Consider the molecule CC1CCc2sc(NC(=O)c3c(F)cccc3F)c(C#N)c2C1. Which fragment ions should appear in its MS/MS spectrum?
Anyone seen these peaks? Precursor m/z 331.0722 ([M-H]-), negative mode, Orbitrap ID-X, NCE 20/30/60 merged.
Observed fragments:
MZ  Height
93.0137  64
113.0199  100
189.0478  6
331.0702  43
